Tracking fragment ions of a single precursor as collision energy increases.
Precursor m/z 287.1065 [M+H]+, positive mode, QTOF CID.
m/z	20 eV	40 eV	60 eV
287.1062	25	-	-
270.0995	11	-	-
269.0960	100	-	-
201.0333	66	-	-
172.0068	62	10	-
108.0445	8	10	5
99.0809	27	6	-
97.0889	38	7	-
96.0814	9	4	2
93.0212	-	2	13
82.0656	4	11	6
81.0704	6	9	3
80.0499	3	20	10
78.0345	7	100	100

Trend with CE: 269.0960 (C12H17N2O3S+) dominant early, 78.0345 (C5H4N+) dominant late.
- Major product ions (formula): 269.0960 C12H17N2O3S+, 201.0333 C7H9N2O3S+, 172.0068 C6H6NO3S+, 99.0809 C6H11O+, 97.0889 C6H11N+, 93.0212 C5H3NO+, 82.0656 C5H8N+, 80.0499 C5H6N+
- What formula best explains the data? C12H18N2O4S
- SMILES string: COc1ncccc1S(=O)(=O)N1CCCC1(C)CO
